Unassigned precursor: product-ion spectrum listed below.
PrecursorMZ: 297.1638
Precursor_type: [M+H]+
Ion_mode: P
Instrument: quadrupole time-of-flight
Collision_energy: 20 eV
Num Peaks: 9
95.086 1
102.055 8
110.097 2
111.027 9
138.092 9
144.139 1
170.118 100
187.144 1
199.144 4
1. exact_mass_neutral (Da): 296.1558
2. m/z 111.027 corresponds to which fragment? C6H7S+
3. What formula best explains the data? C15H24N2O2S
4. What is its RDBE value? 5
5. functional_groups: methoxy; urea; thiophene
6. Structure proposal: O(C)CC1CCCN(C(=O)NCc2ccc(C)s2)CC1
